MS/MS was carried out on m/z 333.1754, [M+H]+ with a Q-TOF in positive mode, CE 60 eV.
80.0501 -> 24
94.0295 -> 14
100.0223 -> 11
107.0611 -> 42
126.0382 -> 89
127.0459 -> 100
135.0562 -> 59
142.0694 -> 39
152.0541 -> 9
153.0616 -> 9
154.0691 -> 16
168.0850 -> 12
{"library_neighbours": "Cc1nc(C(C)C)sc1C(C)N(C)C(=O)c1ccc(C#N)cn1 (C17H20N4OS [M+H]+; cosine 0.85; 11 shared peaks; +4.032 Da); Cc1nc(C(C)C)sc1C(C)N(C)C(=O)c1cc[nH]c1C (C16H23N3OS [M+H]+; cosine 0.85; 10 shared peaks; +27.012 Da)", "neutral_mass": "332.1671", "candidate_formulas": "C17H24N4OS (+3.1 ppm), C10H25FN4O7 (-7.8 ppm), C18H25N2O2P (+8.3 ppm); 35 CHNOPSFCl formulas within 10 ppm", "formula": "C17H24N4OS", "fragments": "142.0694 C7H12NS+; 135.0562 C7H7N2O+; 127.0459 C6H9NS+; 126.0382 C6H8NS+; 107.0611 C6H7N2+", "smiles": "Cc1ncc(C(=O)N(C)C(C)c2sc(C(C)C)nc2C)c(C)n1"}
